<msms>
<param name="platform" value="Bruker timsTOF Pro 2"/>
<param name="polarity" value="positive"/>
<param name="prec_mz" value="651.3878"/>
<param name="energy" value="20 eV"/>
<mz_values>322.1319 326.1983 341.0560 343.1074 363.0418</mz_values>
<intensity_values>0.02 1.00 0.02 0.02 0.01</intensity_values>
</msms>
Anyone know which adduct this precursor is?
[2M+H]+
What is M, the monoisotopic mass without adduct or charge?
325.1903
What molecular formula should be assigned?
C18H23N5O
